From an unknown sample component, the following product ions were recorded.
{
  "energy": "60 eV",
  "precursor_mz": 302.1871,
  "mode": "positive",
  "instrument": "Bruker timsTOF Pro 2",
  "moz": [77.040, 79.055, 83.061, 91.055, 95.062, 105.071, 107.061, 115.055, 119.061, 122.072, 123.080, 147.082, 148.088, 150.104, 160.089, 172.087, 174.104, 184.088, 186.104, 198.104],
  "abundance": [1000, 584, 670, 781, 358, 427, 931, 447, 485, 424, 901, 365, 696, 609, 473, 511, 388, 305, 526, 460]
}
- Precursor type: [M+H]+
- Predicted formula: C17H23N3O2
- Best-matching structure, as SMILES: CCOCc1nc(C)cc(N2CCCCC2c2ccco2)n1
